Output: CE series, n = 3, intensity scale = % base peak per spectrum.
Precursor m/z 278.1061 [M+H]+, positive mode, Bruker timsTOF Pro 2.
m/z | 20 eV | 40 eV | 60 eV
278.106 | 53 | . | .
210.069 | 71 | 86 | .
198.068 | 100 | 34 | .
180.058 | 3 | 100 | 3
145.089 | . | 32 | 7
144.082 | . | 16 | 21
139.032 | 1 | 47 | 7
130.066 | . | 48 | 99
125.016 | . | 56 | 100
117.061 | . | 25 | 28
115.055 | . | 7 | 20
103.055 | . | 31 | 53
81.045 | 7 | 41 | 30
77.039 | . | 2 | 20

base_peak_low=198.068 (C10H13ClNO+); base_peak_high=125.016 (C7H6Cl+)
formula	C14H16ClN3O
smiles	Clc1ccc(C2CN(Cc3ncc[nH]3)CCO2)cc1
